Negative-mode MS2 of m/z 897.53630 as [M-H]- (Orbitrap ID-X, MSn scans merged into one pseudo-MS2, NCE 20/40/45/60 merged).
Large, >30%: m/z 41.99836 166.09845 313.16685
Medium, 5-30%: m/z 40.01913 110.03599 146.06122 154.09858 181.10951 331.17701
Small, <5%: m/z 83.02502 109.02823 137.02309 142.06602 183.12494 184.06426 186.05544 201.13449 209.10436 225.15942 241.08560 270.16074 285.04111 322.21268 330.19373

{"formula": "C48H70N10O7", "fragments": "313.16685 C17H21N4O2-, 154.09858 C7H12N3O-, 41.99836 CNO-", "smiles": "CCC(C)C(NC(=O)C(N)CC(C)C)C(=O)N1CCCC1C(=O)N1CCCC1C(=O)NC(Cc1ccccc1)C(=O)NC(Cc1c[nH]c2ccccc12)C(=O)NC(CCCCN)C(N)=O"}
